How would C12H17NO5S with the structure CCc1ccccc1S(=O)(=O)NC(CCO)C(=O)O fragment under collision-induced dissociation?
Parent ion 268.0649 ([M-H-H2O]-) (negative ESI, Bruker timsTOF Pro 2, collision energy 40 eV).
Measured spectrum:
Ion m/z    Intensity  Ion
169.0305   47
169.0346   19         C8H9O2S-
210.0575   100        C10H12NO2S-
Ion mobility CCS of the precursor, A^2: 166.2
